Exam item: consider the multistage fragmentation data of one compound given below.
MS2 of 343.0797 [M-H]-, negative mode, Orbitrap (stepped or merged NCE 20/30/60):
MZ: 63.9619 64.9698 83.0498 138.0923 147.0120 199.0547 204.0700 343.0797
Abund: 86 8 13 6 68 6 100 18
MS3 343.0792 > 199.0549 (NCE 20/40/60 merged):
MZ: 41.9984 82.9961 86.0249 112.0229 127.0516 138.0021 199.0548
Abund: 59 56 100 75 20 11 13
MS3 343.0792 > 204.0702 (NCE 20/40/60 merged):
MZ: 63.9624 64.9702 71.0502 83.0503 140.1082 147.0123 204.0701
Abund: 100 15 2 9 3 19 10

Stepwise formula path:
C14H19N2O4S2- -(C6H8O2S)-> C8H11N2O2S-
C14H19N2O4S2- -(C6H5NOS)-> C8H14NO3S-
Question: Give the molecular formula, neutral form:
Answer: C14H20N2O4S2
Question: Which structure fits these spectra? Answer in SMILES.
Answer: C1CS(=O)(=O)CCC12CN(C(=O)NCc1cccs1)CCO2
